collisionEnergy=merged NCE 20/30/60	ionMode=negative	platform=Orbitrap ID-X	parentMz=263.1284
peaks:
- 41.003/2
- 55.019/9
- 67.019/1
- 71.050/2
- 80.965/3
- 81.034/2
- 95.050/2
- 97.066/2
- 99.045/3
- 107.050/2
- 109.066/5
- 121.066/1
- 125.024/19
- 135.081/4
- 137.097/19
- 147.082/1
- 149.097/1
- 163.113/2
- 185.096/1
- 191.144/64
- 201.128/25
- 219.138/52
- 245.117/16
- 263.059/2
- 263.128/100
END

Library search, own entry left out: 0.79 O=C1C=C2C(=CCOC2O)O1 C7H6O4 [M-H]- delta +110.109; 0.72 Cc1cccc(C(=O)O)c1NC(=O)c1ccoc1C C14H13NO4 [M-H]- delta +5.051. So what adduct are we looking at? [M-H]-. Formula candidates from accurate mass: C13H22F2OS (-1.0 ppm), C10H21ClN4O2 (+1.4 ppm), C15H20O4 (-1.8 ppm), C8H17FN6O3 (+4.0 ppm), C8H20N6O2S (-4.4 ppm); 7 CHNOPSFCl formulas within 5 ppm. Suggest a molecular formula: C15H20O4. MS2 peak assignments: 245.117 C15H17O3-, 219.138 C14H19O2-, 201.128 C14H17O-, 191.144 C13H19O-. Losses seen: H2O (water) to 245.117, CO2 (carbon dioxide) to 219.138. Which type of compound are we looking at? Terpene lactones. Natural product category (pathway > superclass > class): Terpenoids > Sesquiterpenoids. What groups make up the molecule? lactone; ketone; alcohol. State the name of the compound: (9E)-11a-hydroxy-3,6,10-trimethyl-6,7,8,11-tetrahydro-4H-cyclodeca[b]furan-2,5-dione. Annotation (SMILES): CC1=CCCC(C)C(=O)CC2=C(C)C(=O)OC2(O)C1. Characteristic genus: Curcuma.
